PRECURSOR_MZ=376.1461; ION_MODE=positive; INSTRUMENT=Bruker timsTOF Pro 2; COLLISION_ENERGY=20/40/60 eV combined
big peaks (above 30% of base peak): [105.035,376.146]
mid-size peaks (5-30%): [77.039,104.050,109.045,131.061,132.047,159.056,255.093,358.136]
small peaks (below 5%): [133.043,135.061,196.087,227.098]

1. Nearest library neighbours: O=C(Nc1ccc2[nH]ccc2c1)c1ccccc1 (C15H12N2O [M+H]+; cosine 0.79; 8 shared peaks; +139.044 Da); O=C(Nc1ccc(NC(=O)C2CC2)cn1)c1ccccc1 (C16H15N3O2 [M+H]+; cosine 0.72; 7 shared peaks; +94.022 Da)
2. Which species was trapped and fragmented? [M+H]+
3. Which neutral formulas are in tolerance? C13H21N5O8 (-0.5 ppm), C9H26ClN9OS2 (-0.5 ppm), C22H18FN3O2 (+1.4 ppm), C17H19ClFN7 (+3.7 ppm), C12H24F2N3O6P (+4.7 ppm); 101 CHNOPSFCl formulas within 10 ppm
4. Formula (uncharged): C22H18FN3O2
5. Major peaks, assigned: 358.136 C22H17FN3O+, 159.056 C9H7N2O+, 77.039 C6H5+
6. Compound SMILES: O=C(Nc1ccc(NC(=O)C2CC2c2ccc(F)cc2)cn1)c1ccccc1
